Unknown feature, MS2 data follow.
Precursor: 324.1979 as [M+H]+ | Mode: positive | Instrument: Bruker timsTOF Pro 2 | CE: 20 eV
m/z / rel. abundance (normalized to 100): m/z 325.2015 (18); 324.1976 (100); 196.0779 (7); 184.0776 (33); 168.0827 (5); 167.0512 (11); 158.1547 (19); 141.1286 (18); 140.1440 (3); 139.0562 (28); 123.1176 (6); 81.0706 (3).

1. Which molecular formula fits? C18H26FNO3
2. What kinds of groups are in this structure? amide; methoxy; benzene ring; aryl fluoride
3. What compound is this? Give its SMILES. COc1ccc(F)cc1CC(=O)NCC1CCCOC1C(C)C
